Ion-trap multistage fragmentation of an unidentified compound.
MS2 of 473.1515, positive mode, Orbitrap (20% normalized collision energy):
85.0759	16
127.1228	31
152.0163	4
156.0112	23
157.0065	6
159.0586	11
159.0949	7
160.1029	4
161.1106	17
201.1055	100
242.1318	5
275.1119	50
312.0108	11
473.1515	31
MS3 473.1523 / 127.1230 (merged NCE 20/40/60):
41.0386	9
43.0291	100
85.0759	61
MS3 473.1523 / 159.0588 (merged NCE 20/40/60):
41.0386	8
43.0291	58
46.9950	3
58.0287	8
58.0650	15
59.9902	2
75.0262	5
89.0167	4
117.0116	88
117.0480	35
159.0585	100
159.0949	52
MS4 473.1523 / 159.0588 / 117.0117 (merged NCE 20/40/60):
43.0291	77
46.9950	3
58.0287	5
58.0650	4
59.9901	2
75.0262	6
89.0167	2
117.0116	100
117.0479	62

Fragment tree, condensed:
C19H29N4O6S2+, minus C12H14N2O6S2 gives C7H15N2+
C19H29N4O6S2+, minus C13H18N2O5S gives C6H11N2OS+, minus C3H6 gives C3H5N2OS+
adduct	[M+H]+
formula	C19H28N4O6S2
class	Organoheterocyclic compounds > Lactams > Beta lactams
smiles	C12SCC(COC(C)=O)=C(C(=O)O)N1C(=O)C2NC(=O)CSC(=NC(C)C)NC(C)C
name	Cefathiamidine
